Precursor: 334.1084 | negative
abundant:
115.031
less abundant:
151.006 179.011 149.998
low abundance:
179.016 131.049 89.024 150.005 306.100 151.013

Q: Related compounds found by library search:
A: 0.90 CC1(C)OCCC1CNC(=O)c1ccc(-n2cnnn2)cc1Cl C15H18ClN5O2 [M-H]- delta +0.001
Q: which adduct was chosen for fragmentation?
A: [M-H]-
Q: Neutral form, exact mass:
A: 335.1149
Q: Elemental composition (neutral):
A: C15H18ClN5O2
Q: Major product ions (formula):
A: 179.011 C7H4ClN4-
Q: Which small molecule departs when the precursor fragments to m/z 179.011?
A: C8H13NO2
Q: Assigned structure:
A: CC1(C)CCC(CNC(=O)c2ccc(-n3cnnn3)cc2Cl)O1
Q: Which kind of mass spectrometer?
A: Bruker timsTOF Pro 2
Q: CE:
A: 40 eV
Q: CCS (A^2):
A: 184.4
